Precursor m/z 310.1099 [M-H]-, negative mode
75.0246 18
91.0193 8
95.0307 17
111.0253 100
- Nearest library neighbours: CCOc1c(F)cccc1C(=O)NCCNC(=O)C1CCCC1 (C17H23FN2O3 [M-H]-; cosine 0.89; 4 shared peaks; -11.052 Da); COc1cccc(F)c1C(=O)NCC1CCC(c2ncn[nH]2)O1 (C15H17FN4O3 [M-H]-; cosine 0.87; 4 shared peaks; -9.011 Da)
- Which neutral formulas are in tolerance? C15H18FNO5 (+0.9 ppm), C13H20F3NO2S (+1.6 ppm), C16H22FNS2 (-1.9 ppm), C10H19ClF5N3 (-5.1 ppm), C14H19FN3O2P (-8.7 ppm); 39 CHNOPSFCl formulas within 10 ppm
- What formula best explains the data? C15H18FNO5
- Annotated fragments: 111.0253 C6H4FO-; 95.0307 C6H4F-; 91.0193 C6H3O-; 75.0246 C6H3-
- Equivalents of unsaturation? 7
- Canonical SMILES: CCOc1c(F)cccc1C(=O)N1CCOC(CC(=O)O)C1
- Which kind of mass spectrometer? Bruker timsTOF Pro 2
- CE: 60 eV
- Collision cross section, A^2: 171.3
